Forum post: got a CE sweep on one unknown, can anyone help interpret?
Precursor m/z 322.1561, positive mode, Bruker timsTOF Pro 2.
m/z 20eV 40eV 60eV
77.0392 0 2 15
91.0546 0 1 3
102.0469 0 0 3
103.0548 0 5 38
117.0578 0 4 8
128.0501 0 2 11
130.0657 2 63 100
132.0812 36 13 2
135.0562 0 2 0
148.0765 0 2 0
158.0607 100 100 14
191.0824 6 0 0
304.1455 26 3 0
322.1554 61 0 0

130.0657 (C9H8N+) becomes the base peak at high energy, while 158.0607 (C10H8NO+) holds that role at low energy.
adduct	[M+H]+
formula	C19H19N3O2
smiles	CCC(=O)Nc1cccc(NC(=O)c2cccc3c2ccn3C)c1
